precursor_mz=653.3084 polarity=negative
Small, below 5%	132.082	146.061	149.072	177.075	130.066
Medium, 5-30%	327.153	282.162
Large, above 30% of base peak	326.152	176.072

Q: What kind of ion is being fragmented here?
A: [2M-H]-
Q: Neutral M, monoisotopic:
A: 327.1583
Q: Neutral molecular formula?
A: C18H21N3O3
Q: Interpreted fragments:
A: 326.152 C18H20N3O3-, 282.162 C17H20N3O-, 176.072 C10H10NO2-, 132.082 C9H10N-
Q: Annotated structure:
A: Cc1nn(C)c(C)c1CC(=O)N1CC(CC(=O)O)c2ccccc21
Q: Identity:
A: 2-{1-[2-(1,3,5-trimethyl-1H-pyrazol-4-yl)acetyl]-2,3-dihydro-1H-indol-3-yl}acetic acid
Q: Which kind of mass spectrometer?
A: Bruker timsTOF Pro 2
Q: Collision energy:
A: stepped 20/40/60 eV
Q: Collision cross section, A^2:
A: 251.4
